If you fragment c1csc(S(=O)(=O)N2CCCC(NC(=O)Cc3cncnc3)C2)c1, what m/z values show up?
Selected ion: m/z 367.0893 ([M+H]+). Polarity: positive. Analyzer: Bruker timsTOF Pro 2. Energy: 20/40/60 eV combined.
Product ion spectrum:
- Big peaks: 146.9574 367.0904
- Mid-size peaks: 98.9906 121.0402 175.9840 230.0310 247.0572
- Small peaks: 82.9961 93.0455 166.0696
Collision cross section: 177.8
